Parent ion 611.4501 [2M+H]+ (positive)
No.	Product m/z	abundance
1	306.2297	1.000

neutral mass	305.2216
formula	C16H27N5O
fragments	306.2297 C16H28N5O+
instrument	Bruker timsTOF Pro 2
collision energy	20 eV
ccs	254.4
